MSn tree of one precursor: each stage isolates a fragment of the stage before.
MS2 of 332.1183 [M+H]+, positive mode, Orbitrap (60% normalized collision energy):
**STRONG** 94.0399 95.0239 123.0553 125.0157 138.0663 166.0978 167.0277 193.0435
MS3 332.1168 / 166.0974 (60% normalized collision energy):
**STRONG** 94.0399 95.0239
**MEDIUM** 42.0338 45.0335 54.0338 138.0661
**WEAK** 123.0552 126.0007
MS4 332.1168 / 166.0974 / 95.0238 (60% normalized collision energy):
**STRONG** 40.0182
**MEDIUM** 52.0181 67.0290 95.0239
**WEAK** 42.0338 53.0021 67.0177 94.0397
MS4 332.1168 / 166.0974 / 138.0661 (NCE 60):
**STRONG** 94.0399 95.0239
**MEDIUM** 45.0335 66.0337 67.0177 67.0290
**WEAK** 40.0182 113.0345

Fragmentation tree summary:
C15H18N5O2S+, minus C7H6N2OS gives C8H12N3O+, minus C4H9N gives C4H3N2O+
C15H18N5O2S+, minus C7H6N2OS gives C8H12N3O+, minus C2H4 gives C6H8N3O+
formula	C15H17N5O2S
smiles	CCn1nccc1C(=O)NCCn1c(C)nc2sccc2c1=O
